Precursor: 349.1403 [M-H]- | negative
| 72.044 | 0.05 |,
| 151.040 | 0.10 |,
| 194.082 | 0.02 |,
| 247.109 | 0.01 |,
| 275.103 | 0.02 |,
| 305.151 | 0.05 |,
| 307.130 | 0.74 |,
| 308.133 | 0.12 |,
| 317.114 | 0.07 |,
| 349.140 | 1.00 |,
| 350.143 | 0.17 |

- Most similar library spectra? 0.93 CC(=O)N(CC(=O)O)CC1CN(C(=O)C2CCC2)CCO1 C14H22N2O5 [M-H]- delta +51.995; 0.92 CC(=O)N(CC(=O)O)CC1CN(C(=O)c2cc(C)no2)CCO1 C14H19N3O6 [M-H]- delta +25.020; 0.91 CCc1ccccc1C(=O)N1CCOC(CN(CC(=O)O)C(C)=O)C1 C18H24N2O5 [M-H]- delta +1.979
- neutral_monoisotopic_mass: 350.1478
- Which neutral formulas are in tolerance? C17H22N2O6 (-0.6 ppm), C8H24F2N8OS2 (-1.9 ppm), C10H19F5N6O2 (-4.0 ppm), C13H18N8O4 (+7.1 ppm); 70 CHNOPSFCl formulas within 10 ppm
- Neutral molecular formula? C17H22N2O6
- Molecule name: 2-(N-{[4-(3-methoxybenzoyl)morpholin-2-yl]methyl}acetamido)acetic acid
- Propose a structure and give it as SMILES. COc1cccc(C(=O)N2CCOC(CN(CC(=O)O)C(C)=O)C2)c1
- Which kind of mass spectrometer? Bruker timsTOF Pro 2
- Collision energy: 20 eV
- Collision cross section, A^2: 177.8
